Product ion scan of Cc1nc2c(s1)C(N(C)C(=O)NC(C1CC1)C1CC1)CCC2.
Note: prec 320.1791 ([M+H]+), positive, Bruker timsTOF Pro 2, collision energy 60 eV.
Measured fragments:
67.0548 12 C5H7+
70.0656 34 C4H8N+
77.0391 20 C6H5+
85.0111 51
111.0268 25 C6H7S+
126.0377 30 C6H8NS+
152.0534 100 C8H10NS+
181.0799 13 C9H13N2S+
